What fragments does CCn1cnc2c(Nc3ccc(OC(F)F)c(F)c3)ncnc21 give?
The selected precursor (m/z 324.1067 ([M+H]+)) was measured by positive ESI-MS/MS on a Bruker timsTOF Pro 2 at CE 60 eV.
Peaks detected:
mz|norm. int.|ion
83.030|15|
94.041|15|
110.041|19|C6H5FN+
119.036|25|
120.043|25|
126.035|13|C6H5FNO+
127.043|22|
174.047|24|
181.051|15|
198.078|15|
201.058|20|
202.065|15|
208.062|20|
219.068|25|
226.073|13|C11H8N5O+
228.068|100|C11H7FN5+
229.071|57|
244.063|12|C11H7FN5O+
246.079|45|C11H9FN5O+
256.100|13|C13H11FN5+
